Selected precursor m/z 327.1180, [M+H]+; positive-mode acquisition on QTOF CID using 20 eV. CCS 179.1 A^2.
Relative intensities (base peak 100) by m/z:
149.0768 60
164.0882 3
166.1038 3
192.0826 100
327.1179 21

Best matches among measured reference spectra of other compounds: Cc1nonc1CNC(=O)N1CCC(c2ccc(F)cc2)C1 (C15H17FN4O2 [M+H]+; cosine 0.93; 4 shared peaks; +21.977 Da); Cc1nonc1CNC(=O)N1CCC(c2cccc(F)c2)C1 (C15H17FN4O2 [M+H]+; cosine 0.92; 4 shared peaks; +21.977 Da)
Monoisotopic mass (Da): 326.1100
Candidate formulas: C15H19FN2O3S (+2.1 ppm), C12H17F3N2O5 (+5.4 ppm), C13H16F2N6S (-5.5 ppm), C14H22Cl2F2N2 (-6.4 ppm), C13H19ClN6S (+8.2 ppm); 65 CHNOPSFCl formulas within 10 ppm
Anyone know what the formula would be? C15H19FN2O3S
Assign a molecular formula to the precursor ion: C15H20FN2O3S+
Assign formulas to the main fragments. 192.0826 C11H11FNO+; 166.1038 C10H13FN+; 149.0768 C10H10F+
What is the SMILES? O=C(NC1CCS(=O)(=O)C1)N1CCC(c2cccc(F)c2)C1
